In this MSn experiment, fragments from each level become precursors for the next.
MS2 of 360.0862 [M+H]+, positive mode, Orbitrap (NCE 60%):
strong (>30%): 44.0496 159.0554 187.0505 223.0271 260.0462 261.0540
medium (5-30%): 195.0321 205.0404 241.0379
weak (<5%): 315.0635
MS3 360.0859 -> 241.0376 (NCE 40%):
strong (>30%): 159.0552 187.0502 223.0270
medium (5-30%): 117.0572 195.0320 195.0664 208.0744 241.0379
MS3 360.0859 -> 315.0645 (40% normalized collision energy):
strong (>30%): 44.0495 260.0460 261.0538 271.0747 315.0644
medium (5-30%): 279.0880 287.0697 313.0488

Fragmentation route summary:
C16H15ClN5O3+ -(CH3NO)-> C15H12ClN4O2+
Question: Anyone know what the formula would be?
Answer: C16H14ClN5O3
Question: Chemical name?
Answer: 5-[4-chloro-3-(2-oxoimidazolidin-1-yl)benzamido]pyridine-2-carboxamide
Question: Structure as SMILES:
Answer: NC(=O)c1ccc(NC(=O)c2ccc(Cl)c(N3CCNC3=O)c2)cn1
